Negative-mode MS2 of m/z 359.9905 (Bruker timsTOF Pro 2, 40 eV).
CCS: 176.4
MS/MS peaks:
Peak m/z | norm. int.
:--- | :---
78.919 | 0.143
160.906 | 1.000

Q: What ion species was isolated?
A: [M-H]-
Q: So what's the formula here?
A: C13H16BrNO4S
Q: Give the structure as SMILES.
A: O=C(O)CCN(CC1CCCO1)C(=O)c1cc(Br)cs1
